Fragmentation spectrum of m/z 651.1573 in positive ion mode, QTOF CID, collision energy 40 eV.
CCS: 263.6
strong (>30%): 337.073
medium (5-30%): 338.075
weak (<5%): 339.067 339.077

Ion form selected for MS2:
[2M+Na]+
Determine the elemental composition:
C15H14N4O2S
Ion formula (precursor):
C30H28N8NaO4S2+
